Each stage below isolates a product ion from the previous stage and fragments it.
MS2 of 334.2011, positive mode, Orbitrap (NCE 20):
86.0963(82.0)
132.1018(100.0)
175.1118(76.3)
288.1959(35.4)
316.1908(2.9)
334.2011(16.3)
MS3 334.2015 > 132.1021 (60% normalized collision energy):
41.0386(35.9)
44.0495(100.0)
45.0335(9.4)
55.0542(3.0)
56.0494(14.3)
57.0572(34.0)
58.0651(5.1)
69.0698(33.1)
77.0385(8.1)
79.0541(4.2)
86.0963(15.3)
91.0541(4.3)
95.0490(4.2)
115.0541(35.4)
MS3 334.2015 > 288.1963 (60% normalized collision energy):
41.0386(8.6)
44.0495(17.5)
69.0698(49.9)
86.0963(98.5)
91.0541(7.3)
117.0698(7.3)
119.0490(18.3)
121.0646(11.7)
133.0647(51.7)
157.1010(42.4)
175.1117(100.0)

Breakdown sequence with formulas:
C19H28NO4+ -(C13H14O2)-> C6H14NO2+
C19H28NO4+ -(CH2O2)-> C18H26NO2+
Selected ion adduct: [M+H]+. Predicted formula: C19H27NO4. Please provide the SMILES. CCC(C)C(NC(=O)Cc1ccc2c(c1)CCC(C)(C)O2)C(=O)O.
